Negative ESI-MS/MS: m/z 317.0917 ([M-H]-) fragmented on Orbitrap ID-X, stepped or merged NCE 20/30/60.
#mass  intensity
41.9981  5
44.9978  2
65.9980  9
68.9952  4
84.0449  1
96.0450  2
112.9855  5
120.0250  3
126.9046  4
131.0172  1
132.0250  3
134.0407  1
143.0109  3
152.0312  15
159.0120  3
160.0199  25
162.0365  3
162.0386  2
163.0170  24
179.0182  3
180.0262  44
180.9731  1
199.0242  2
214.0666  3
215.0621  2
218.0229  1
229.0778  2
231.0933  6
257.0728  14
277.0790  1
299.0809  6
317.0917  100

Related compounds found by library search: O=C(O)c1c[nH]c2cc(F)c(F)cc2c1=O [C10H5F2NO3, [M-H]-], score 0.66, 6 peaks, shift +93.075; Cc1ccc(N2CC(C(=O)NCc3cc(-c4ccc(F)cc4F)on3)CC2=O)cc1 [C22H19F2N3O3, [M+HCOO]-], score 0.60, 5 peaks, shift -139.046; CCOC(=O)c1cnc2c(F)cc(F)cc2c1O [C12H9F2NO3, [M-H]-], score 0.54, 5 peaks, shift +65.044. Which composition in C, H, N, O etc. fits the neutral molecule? C14H14F4N2O2. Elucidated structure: C1(=O)CCCC(C(=O)NCc2ccc(F)cc2C(F)(F)F)N1.
